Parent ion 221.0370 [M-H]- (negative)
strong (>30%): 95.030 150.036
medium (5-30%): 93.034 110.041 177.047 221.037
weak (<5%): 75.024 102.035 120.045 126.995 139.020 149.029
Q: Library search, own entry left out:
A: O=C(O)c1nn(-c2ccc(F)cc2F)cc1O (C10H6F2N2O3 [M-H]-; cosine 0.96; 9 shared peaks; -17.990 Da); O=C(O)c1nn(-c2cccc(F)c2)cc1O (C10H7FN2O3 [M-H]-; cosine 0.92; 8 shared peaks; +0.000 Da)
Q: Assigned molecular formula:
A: C10H7FN2O3
Q: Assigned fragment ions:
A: 177.047 C9H6FN2O-; 95.030 C6H4F-
Q: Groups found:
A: carboxylic acid; benzene ring; pyrazole; aryl fluoride
Q: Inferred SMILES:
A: O=C(O)c1nn(-c2ccccc2F)cc1O
Q: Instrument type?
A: Orbitrap ID-X
Q: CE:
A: 30% (normalized)
